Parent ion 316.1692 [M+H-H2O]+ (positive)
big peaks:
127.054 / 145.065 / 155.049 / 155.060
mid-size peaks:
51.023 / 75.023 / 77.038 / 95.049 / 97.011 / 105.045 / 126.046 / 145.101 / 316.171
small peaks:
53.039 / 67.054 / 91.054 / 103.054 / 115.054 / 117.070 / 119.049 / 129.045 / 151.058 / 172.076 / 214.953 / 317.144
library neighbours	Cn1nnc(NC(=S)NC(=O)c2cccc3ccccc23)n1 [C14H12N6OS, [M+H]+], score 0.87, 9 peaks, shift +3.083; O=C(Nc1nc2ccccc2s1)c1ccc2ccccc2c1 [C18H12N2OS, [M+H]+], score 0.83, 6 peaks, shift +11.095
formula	C22H23NO2
rdbe	12
smiles	CC(O)(CCc1ccccc1)CNC(=O)c1cccc2ccccc12
instrument	Orbitrap ID-X, MSn scans merged into one pseudo-MS2
collision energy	merged NCE 20/30/40/60
